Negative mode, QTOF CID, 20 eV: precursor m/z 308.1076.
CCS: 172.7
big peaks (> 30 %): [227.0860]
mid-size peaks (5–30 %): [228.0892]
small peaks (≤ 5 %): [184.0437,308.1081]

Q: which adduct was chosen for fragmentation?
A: [M-H]-
Q: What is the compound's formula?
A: C14H19N3O3S
Q: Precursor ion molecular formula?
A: C14H18N3O3S-
Q: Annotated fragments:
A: 227.0860 C10H15N2O2S-; 184.0437 C8H10NO2S-
Q: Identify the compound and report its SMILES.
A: C(#C)CNC(=O)NCCNS(=O)(=O)c1cc(C)ccc1C
Q: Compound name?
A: 1-[2-(2,5-dimethylbenzenesulfonamido)ethyl]-3-(prop-2-yn-1-yl)urea
